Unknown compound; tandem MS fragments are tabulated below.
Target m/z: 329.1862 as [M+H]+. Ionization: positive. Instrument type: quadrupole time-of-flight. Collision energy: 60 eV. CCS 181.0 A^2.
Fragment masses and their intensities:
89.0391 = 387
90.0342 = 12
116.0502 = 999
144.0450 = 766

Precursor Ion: C19H25N2O3+
Fragments: 144.0450 C9H6NO+; 116.0502 C8H6N+; 89.0391 C7H5+
Formula: C19H24N2O3
Rdbe: 9
Groups: amide, nitrile, benzene ring, piperidine
Smiles: Cc1ccc(C(=O)N2CCC(OCC3CCCO3)CC2)cc1C#N
